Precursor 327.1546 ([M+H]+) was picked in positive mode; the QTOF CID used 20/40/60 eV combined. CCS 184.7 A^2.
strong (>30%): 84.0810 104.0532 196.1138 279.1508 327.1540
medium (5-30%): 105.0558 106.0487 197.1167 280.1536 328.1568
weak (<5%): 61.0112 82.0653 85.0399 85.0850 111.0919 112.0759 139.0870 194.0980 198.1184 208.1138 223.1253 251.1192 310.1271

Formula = C16H23FN2O2S
Groups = amide, primary amine, thioether, benzene ring, piperidine, aryl fluoride
Smiles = CSCCC(N)C(=O)N1CCC(Oc2ccc(F)cc2)CC1
